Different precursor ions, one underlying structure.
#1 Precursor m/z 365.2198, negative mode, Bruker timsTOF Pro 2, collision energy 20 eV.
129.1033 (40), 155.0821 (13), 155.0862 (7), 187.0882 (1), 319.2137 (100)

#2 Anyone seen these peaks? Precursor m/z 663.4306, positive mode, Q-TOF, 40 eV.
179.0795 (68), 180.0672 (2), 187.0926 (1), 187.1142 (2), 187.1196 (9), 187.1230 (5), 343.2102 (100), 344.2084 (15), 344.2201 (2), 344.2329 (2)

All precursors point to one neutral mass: 320.2216 from 365.2198 as [M+HCOO]-, 320.2207 from 663.4306 as [2M+Na]+.
Question: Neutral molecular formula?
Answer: C17H28N4O2
Question: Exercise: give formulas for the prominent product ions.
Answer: from the [2M+Na]+ precursor, 343.2102 C17H28N4NaO2+, 179.0795 C7H12N2NaO2+
Question: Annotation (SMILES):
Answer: CC(C)C(=O)NCCNC(=O)NC(CN(C)C)c1ccccc1
